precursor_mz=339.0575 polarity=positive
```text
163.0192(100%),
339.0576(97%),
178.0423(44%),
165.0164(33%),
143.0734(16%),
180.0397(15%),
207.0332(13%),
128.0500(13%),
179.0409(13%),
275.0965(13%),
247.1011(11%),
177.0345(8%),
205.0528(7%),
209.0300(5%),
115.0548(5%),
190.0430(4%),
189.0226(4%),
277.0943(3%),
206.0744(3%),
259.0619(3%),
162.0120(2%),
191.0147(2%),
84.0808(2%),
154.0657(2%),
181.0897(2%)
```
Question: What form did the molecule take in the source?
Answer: [M+H]+
Question: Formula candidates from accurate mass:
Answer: C15H15ClN2O3S (+3.1 ppm), C12H14Cl2F2N4O (-3.1 ppm), C21H7FN2O2 (+3.2 ppm); 125 CHNOPSFCl formulas within 10 ppm
Question: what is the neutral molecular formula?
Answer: C15H15ClN2O3S
Question: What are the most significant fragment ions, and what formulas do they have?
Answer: 275.0965 C15H16ClN2O+, 207.0332 C10H8ClN2O+, 128.0500 C9H6N+
Question: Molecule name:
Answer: 7-chloro-N-[(3S)-2,2-dimethyl-1,1-dioxo-1lambda6-thietan-3-yl]quinoline-4-carboxamide
Question: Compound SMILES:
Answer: CC1(C)C(NC(=O)c2ccnc3cc(Cl)ccc23)CS1(=O)=O
Question: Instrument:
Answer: Bruker timsTOF Pro 2
Question: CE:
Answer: 20/40/60 eV combined
Question: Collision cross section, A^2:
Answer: 180.6
